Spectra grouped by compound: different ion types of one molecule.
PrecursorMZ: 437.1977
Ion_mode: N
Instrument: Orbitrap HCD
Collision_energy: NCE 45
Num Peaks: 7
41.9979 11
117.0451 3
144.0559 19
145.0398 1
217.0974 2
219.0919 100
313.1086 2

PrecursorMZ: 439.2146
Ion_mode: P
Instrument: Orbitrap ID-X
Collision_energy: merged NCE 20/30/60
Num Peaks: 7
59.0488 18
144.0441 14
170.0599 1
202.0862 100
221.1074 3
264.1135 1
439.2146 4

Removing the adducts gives 438.2050 from 437.1977 as [M-H]-, 438.2073 from 439.2146 as [M+H]+.
Formula: C27H26N4O2
Fragments: from the [M-H]- precursor, 219.0919 C15H11N2-; 144.0559 C8H6N3-; 41.9979 CNO-
Smiles: COCCn1cc(C(=O)NC(Cc2ccccc2)c2nc3ccccc3[nH]2)c2ccccc21
